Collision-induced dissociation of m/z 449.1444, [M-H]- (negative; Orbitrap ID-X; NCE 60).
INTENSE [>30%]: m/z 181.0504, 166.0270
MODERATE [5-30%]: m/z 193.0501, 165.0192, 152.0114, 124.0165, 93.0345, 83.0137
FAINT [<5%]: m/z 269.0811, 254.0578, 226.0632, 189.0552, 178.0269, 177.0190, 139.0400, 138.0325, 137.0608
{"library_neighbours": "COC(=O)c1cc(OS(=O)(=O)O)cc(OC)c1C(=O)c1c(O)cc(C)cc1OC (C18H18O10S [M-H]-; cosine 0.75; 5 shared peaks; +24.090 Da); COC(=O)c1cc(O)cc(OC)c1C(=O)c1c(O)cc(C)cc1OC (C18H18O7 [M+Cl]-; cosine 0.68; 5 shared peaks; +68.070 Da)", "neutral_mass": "450.1526", "formula": "C22H26O10", "fragments": "193.0501 C10H9O4-; 181.0504 C9H9O4-; 166.0270 C8H6O4-; 93.0345 C6H5O-; 83.0137 C4H3O2-", "class": "Phenylpropanoids and polyketides > Flavonoids > Flavonoid glycosides", "np_class": "Shikimates and Phenylpropanoids > Flavonoids > Chalcones", "smiles": "COc1ccc(CCC(=O)c2c(O)cc(O)cc2OC2OC(CO)C(O)C(O)C2O)cc1", "name": "4-Methoxyphlorizin"}
